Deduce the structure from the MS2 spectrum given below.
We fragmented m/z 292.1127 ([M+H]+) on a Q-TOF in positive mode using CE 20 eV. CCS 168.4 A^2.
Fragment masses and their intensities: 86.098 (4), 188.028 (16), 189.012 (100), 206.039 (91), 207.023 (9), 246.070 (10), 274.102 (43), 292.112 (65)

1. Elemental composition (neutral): C14H17N3O2S
2. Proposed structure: CCC(CCO)NC(=O)c1csc(-c2ccccn2)n1
